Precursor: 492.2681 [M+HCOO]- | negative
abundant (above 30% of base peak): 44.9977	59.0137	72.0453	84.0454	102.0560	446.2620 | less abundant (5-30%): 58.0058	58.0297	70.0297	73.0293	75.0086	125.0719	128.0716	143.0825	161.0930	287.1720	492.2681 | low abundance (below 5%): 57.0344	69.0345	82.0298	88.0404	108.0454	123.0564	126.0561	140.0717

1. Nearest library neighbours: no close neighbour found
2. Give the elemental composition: C19H37N5O7
3. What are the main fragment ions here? 446.2620 C19H36N5O7-, 72.0453 C3H6NO-, 59.0137 C2H3O2-
4. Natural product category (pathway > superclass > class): Carbohydrates > Polyols
5. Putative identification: sisomicin
6. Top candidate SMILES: C1(C)(O)COC(OC2C(N)CC(N)C(OC3OC(CN)=CCC3N)C2O)C(O)C1NC
7. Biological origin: Micromonospora inyonensis
8. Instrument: Orbitrap ID-X, MSn scans merged into one pseudo-MS2
9. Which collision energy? merged NCE 15/20/40/60
